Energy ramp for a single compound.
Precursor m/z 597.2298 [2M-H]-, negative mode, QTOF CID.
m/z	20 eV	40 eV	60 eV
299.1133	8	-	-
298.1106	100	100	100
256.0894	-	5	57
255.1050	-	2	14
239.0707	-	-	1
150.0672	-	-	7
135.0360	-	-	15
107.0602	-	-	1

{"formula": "C15H14FN5O", "smiles": "N1(c2cccc(F)c2C#N)CCC(c2cc(O)nc(N)n2)C1"}
